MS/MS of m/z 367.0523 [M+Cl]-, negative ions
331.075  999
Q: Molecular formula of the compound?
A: C16H16N2O4S
Q: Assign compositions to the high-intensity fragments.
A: 331.075 C16H15N2O4S-
Q: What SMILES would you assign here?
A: O=C(NOCc1cccnc1)C1CCS(=O)(=O)c2ccccc21
Q: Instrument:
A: Orbitrap ID-X
Q: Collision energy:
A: 15% (normalized)
